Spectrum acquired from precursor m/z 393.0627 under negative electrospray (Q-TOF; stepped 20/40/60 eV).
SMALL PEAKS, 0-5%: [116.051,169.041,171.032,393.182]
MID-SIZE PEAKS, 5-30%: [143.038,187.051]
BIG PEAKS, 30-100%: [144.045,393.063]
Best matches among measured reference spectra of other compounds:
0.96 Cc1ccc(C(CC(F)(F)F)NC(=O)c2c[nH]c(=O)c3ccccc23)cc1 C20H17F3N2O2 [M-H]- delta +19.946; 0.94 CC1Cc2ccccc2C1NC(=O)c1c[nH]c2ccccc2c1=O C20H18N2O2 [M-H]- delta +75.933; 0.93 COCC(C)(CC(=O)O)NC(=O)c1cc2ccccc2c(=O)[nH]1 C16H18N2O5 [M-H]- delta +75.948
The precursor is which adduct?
[M-H]-
Proposed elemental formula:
C19H14ClF3N2O2
Substructure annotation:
amide; benzene ring; pyridine; trifluoromethyl; aryl chloride
Resolved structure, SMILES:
c1ccc2c(=O)[nH]cc(C(=O)NC(CC(F)(F)F)c3ccc(Cl)cc3)c2c1
